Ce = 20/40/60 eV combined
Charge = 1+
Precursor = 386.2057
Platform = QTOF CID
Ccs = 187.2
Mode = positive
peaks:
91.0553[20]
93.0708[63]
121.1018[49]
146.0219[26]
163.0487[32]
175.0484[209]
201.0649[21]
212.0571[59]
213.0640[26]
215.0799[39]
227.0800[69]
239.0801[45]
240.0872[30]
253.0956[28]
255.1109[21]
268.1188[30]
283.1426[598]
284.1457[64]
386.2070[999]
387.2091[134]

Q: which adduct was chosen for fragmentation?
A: [M+H]+
Q: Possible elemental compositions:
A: C19H26F3N3O2 (+1.8 ppm), C16H28ClN7O2 (-2.3 ppm), C24H26F3N (-8.6 ppm); 62 CHNOPSFCl formulas within 10 ppm
Q: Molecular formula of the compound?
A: C19H26F3N3O2
Q: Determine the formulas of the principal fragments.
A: 283.1426 C15H18F3N2+, 227.0800 C11H10F3N2+, 175.0484 C7H6F3N2+
Q: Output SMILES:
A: COCCC(=O)NC1C2CCCN(c3ccc(C(F)(F)F)cn3)C2C1(C)C
Q: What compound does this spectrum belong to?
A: N-{8,8-dimethyl-2-[5-(trifluoromethyl)pyridin-2-yl]-2-azabicyclo[4.2.0]octan-7-yl}-3-methoxypropanamide
